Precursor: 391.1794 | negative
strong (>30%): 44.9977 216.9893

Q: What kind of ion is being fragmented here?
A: [M+Cl]-
Q: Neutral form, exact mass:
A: 356.2100
Q: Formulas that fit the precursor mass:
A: C21H28N2O3 (0.0 ppm), C19H30F2N2S (+0.6 ppm), C13H30ClFN6O2 (-0.8 ppm); 20 CHNOPSFCl formulas within 5 ppm
Q: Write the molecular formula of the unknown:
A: C21H28N2O3
Q: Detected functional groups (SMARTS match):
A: amide; benzene ring
Q: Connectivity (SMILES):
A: CC1(C)CCC(NC(=O)C2CC23CCOc2ccccc23)(C(N)=O)CC1
Q: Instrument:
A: Orbitrap ID-X
Q: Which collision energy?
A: NCE 60
